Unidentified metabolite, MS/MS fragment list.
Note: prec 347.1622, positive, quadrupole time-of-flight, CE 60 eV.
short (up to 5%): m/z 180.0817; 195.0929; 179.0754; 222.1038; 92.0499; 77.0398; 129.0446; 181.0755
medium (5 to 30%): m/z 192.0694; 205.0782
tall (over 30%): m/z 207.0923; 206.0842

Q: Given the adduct [M+H]+, what is the neutral mass? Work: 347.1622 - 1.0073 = 346.1549 Da.
With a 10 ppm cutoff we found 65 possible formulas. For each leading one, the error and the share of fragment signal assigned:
C16H19FN6O2 -1.2 ppm, 100%
C10H27ClN6O3S -1.3 ppm, 94%
C19H18N6O +2.1 ppm, 100%
C17H23N4O2P -2.7 ppm, 100%
C11H22N8O3S +3.9 ppm, 100%
Tie-break: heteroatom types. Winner C19H18N6O (+2.1 ppm, RDBE 14); runner-up C16H19FN6O2 needs more element kinds.
My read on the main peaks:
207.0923 C14H11N2+, loss of C5H8N4O
206.0842 C14H10N2+, loss of C5H9N4O
205.0782 C14H9N2+, loss of C5H10N4O
195.0929 C13H11N2+, loss of C6H8N4O
192.0694 C13H8N2+, loss of C6H11N4O
Suggested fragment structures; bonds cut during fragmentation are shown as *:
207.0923 *Cc1ccc(-c2nc3ccccc3[nH]2)cc1
206.0842 *Cc1ccc(-c2nc3ccccc3[nH]2)cc1
205.0782 *Cc1ccc(-c2nc3ccccc3[nH]2)cc1
195.0929 *c1ccc(-c2nc3ccccc3[nH]2)cc1
Everything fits O=C(CCn1cncn1)NCc1ccc(-c2nc3ccccc3[nH]2)cc1, a C19H18N6O molecule.
